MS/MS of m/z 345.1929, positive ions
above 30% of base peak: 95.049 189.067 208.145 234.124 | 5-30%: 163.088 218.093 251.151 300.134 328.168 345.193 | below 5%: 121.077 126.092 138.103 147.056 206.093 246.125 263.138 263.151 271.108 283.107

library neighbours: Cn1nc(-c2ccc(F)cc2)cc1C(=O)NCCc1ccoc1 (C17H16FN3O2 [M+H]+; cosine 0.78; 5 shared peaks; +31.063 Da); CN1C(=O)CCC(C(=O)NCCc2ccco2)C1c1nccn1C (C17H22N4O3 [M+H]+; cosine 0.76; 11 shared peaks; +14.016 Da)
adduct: [M+H]+
formula: C18H24N4O3
precursor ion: C18H25N4O3+
fragments: 328.168 C18H22N3O3+; 300.134 C16H18N3O3+; 234.124 C12H16N3O2+; 218.093 C11H12N3O2+; 208.145 C11H18N3O+; 189.067 C10H9N2O2+; 163.088 C9H11N2O+; 95.049 C6H7O+
smiles: CCN1C(=O)CCC(C(=O)NCc2occc2C)C1c1ccnn1C
instrument: Bruker timsTOF Pro 2
collision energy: 20 eV
ccs: 182.9
